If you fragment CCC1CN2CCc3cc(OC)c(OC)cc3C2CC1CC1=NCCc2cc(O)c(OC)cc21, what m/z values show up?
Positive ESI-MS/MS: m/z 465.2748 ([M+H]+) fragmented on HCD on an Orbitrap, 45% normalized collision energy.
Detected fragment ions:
165.091 47
244.133 28
246.149 31
256.133 39
258.149 165
272.165 999
274.180 327
